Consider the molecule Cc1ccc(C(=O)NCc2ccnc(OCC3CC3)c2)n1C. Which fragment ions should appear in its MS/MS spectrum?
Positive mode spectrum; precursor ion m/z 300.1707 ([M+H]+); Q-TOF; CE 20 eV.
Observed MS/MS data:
msms = [(96.0812, 0.17), (108.0808, 0.02), (122.0606, 0.08), (150.1283, 0.06), (151.0513, 0.03), (246.1244, 1.00), (300.1707, 0.14)]
Ion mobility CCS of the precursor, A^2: 175.9
